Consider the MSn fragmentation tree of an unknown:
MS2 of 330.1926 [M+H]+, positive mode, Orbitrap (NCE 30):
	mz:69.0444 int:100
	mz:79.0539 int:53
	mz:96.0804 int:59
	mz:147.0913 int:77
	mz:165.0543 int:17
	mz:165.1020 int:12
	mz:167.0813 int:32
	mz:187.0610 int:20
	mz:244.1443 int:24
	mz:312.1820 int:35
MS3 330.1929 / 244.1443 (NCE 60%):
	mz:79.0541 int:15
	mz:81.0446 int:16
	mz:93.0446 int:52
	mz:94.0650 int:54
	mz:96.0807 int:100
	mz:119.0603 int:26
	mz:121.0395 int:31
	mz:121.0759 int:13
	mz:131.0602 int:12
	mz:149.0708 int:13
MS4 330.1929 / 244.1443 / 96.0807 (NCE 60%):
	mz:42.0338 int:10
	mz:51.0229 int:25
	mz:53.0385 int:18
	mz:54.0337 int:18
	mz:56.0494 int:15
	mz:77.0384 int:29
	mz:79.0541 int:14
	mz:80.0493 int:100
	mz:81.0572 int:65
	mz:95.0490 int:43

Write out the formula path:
C17H24N5O2+, minus C3H6N2O gives C14H18N3O+, minus C8H8N2O gives C6H10N+
1. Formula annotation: C17H23N5O2
2. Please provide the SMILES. O=C(NC1CC(Cn2cccn2)CC1O)c1[nH]ncc1C1CCC1
